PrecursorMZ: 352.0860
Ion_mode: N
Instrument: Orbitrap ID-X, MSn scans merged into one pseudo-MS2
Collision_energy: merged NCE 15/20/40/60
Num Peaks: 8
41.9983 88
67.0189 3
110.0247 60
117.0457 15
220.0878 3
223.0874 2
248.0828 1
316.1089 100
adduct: [M+Cl]-
candidate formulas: C19H15N3O2 (+0.5 ppm), C13H20ClF4NO (-1.1 ppm), C9H21FN3O6P (+4.4 ppm); 26 CHNOPSFCl formulas within 5 ppm
formula: C19H15N3O2
smiles: O=C(NC(c1ccccc1)c1nc2ccccc2[nH]1)c1ccco1
